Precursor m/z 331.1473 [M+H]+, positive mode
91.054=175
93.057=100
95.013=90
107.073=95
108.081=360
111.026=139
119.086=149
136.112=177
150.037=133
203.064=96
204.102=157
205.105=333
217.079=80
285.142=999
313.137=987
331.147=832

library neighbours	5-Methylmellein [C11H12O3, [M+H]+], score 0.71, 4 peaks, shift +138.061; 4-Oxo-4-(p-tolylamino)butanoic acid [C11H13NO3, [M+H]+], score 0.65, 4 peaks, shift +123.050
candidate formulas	C18H22N2O2S (-0.5 ppm), C18H19F5 (-2.0 ppm), C13H23ClN6S (+2.1 ppm); 28 CHNOPSFCl formulas within 5 ppm
formula	C18H22N2O2S
precursor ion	C18H23N2O2S+
fragments	313.137 C18H21N2OS+; 285.142 C17H21N2S+; 150.037 C8H8NS+; 108.081 C7H10N+; 91.054 C7H7+
smiles	CCCC1CC(C)(c2csc(Nc3ccc(C)cc3)n2)OC1=O
name	5-Methyl-3-propyl-5-(2-p-tolylamino-thiazol-4-yl)-dihydro-furan-2-one
instrument	Orbitrap ID-X
collision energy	NCE 20/30/60 merged
